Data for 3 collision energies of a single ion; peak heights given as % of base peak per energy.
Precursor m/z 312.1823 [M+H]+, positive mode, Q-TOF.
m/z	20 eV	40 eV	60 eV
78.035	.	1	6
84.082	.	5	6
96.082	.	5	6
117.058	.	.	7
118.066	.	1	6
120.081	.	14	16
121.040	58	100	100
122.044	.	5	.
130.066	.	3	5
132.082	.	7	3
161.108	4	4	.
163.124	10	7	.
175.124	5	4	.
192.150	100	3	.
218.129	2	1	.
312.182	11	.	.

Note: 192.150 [C11H18N3+] is the top peak at low CE, replaced by 121.040 [C6H5N2O+] once the energy is high.
Fragments	192.150 C11H18N3+, 121.040 C6H5N2O+, 120.081 C8H10N+
Formula	C17H21N5O
Smiles	CN1CCC(CNC(=O)Nc2cccnc2)C1c1cccnc1
